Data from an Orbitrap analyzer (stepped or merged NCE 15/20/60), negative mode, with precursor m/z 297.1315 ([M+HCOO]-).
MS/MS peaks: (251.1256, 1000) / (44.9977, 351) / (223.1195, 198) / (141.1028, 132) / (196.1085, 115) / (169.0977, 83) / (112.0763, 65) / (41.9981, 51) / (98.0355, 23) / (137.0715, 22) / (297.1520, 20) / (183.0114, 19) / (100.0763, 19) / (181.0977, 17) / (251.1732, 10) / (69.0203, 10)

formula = C10H16N6O2
name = 3-(propan-2-yl)-4-[2-(1H-1,2,3,4-tetrazol-1-yl)acetyl]piperazin-2-one
smiles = CC(C)C1C(=O)NCCN1C(=O)Cn1cnnn1
